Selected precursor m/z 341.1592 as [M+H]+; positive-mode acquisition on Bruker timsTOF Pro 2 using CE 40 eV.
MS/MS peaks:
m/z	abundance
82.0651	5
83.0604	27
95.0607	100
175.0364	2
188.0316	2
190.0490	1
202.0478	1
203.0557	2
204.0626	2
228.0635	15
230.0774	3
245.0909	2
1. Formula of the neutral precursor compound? C16H19F3N4O
2. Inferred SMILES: Cn1nccc1CNC1CCN(c2cccc(OC(F)(F)F)c2)C1
